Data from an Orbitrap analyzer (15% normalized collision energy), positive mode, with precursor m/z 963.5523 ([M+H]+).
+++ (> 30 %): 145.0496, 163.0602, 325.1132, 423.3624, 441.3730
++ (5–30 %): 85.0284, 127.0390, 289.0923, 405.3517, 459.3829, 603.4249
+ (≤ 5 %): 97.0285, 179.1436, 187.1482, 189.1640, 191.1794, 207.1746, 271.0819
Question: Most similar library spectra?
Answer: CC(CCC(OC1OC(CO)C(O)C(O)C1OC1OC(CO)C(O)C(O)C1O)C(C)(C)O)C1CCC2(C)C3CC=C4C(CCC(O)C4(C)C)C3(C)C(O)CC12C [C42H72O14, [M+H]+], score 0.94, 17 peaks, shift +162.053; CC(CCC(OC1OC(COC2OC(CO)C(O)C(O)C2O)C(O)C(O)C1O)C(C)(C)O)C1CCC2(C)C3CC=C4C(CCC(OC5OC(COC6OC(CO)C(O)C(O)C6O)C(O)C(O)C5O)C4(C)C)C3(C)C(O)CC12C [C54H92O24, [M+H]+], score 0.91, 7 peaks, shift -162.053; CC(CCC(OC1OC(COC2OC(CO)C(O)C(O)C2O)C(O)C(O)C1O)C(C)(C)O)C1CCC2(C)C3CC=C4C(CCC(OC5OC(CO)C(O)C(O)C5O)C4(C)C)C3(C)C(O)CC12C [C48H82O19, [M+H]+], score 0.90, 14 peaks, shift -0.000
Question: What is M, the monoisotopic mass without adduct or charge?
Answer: 962.5450
Question: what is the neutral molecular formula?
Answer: C48H82O19
Question: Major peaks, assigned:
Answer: 441.3730 C30H49O2+, 423.3624 C30H47O+, 163.0602 C6H11O5+
Question: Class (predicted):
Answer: Lipids and lipid-like molecules / Steroids and steroid derivatives
Question: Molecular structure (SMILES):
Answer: C1CC(O)C(C)(C)C2=CCC3C(C)(C(O)CC4(C)C(C(C)CCC(OC5OC(COC6OC(CO)C(O)C(O)C6O)C(O)C(O)C5OC5OC(CO)C(O)C(O)C5O)C(C)(C)O)CCC34C)C12
Question: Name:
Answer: Mogroside III A1
